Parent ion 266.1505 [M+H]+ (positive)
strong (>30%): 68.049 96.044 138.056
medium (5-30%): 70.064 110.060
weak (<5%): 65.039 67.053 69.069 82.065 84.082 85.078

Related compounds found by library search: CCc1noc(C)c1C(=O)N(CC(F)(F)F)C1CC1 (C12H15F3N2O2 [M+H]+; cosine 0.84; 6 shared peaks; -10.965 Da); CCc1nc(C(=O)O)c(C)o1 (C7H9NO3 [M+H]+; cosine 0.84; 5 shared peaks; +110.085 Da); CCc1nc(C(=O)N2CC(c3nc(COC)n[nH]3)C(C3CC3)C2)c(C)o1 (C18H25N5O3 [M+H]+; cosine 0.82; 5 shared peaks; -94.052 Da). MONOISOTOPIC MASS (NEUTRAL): 265.1426. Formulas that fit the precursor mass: C13H19N3O3 (+2.2 ppm), C11H24NO4P (-4.0 ppm), C12H24ClNO3 (-4.7 ppm), C7H20N7O2P (+6.1 ppm); 10 CHNOPSFCl formulas within 10 ppm. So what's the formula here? C13H19N3O3. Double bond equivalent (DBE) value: 6. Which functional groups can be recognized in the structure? amide, lactam. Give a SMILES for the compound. CCc1nc(C(=O)NC2CCC(=O)NC2C)c(C)o1. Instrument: Bruker timsTOF Pro 2. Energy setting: 60 eV. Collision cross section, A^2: 165.3.
